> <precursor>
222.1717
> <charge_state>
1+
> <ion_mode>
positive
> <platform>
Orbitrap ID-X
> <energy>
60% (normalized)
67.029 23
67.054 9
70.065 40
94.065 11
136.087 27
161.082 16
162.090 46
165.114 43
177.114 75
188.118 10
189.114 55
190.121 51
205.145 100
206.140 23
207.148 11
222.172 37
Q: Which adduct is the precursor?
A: [M+H]+
Q: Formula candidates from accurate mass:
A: C11H19N5 (+1.7 ppm), C8H20FN5O (-3.5 ppm)
Q: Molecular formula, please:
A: C11H19N5
Q: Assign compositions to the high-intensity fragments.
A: 205.145 C11H17N4+, 190.121 C10H14N4+, 189.114 C10H13N4+, 177.114 C9H13N4+, 165.114 C8H13N4+, 162.090 C8H10N4+, 136.087 C7H10N3+, 70.065 C4H8N+
Q: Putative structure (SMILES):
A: CC(C)c1cc(N2CCC(N)C2)nc(N)n1
